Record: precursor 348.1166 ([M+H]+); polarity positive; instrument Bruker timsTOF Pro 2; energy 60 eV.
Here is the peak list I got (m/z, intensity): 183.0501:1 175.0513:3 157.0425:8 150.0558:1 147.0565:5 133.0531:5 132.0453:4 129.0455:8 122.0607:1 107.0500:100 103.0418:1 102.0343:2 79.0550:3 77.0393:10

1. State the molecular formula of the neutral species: C17H15F2N3O3
2. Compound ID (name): 3-(3-{[4-(difluoromethoxy)phenyl]methyl}-1,2,4-oxadiazol-5-yl)-4,5,6,7-tetrahydro-1,2-benzoxazole
3. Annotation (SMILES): c1cc(Cc2noc(-c3noc4c3CCCC4)n2)ccc1OC(F)F
